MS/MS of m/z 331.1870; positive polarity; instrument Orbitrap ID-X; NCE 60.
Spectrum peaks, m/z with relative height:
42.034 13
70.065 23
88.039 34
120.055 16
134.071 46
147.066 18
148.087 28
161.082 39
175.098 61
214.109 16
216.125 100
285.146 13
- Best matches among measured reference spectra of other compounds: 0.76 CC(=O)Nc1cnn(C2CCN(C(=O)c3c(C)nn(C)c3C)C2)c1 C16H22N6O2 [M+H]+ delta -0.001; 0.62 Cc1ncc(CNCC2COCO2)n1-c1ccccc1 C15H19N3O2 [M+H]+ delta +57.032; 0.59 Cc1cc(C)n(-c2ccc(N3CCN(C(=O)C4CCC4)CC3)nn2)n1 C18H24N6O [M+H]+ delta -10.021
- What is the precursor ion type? [M+H]+
- What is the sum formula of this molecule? C16H22N6O2
- Substructure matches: carbamate, piperazine, pyrazole
- SMILES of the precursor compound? CCOC(=O)N1CCN(c2nccnc2-n2nc(C)cc2C)CC1
